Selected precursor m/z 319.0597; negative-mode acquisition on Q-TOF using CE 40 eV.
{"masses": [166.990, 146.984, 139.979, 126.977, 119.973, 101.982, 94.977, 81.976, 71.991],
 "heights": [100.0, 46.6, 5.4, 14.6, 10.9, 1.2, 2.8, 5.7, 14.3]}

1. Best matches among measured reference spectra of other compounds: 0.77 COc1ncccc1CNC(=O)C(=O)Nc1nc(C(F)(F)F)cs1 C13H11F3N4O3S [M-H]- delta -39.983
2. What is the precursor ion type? [M-H]-
3. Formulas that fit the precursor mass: C10H17ClF3N2O2P (+0.5 ppm), C10H11F3N6OS (+0.8 ppm), C13H10F2N6S (+4.4 ppm), C10H16F4N2OS2 (+9.2 ppm), C17H17ClO2S (+10.0 ppm); 89 CHNOPSFCl formulas within 10 ppm
4. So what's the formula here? C10H11F3N6OS
5. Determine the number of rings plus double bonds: 7
6. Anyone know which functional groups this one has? urea, thiazole, trifluoromethyl
7. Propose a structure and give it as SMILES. FC(F)(F)c1csc(NC(=O)NCc2nnc(C)n2C)n1
8. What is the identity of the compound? 3-[(4,5-dimethyl-4H-1,2,4-triazol-3-yl)methyl]-1-[4-(trifluoromethyl)-1,3-thiazol-2-yl]urea
